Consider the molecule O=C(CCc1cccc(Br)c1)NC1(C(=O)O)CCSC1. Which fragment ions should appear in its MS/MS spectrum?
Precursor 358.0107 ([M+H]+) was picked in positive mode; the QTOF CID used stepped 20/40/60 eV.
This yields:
85.0113, 17 = C4H5S+
87.0266, 13 = C4H7S+
102.0380, 42 = C4H8NS+
103.0544, 6 = C8H7+
104.0630, 47 = C8H8+
131.0169, 42 = C5H7O2S+
148.0437, 100 = C5H10NO2S+
168.9657, 14 = C7H6Br+
182.9814, 57 = C8H8Br+
210.9771, 7
312.0076, 13 = C13H15BrNOS+
358.0107, 7 = C14H17BrNO3S+
Collision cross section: 164.8
